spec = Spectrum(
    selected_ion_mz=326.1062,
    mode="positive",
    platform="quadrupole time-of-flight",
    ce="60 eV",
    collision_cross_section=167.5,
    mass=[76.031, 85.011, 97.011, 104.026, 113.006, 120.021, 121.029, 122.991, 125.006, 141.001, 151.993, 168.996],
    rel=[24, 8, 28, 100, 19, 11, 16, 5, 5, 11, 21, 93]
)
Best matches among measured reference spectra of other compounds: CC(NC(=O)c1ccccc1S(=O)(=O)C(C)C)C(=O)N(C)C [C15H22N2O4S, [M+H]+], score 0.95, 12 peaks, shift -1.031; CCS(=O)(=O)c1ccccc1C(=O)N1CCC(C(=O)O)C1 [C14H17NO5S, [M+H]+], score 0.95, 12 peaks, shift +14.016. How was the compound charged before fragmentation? [M+H]+. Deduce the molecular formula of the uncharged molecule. C15H19NO5S. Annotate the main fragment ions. 168.996 C7H5O3S+; 151.993 C7H4O2S+; 104.026 C7H4O+; 97.011 C5H5S+; 76.031 C6H4+. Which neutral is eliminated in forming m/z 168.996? C8H15NO2. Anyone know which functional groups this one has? carboxylic acid, amide, sulfone, benzene ring, pyrrolidine. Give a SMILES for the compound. OC(=O)C1CCN(C(=O)c2ccccc2S(=O)(=O)C(C)C)C1.
